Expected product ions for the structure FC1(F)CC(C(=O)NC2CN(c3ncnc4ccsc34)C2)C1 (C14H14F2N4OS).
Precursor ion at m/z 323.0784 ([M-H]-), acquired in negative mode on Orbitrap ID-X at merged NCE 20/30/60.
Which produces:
strong (>30%): 150.0123 [C6H4N3S-] 303.0714 [C14H12FN4OS-]
medium (5-30%): 41.9980 [CNO-] 93.0340 [C6H5O-] 94.0292 [C5H4NO-] 120.0448 [C7H6NO-] 140.0511 283.0651 [C14H11N4OS-] 323.0774 [C14H13F2N4OS-]
weak (<5%): 92.0499 [C6H6N-] 114.0355 149.0172 [C7H5N2S-] 176.0279 [C8H6N3S-] 231.0337 [C10H7N4OS-]
